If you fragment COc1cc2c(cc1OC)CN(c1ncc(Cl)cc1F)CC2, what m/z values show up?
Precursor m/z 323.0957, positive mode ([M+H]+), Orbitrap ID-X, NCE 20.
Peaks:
m/z 165.091 (18), 177.091 (7), 276.046 (6), 291.070 (13), 323.096 (100)
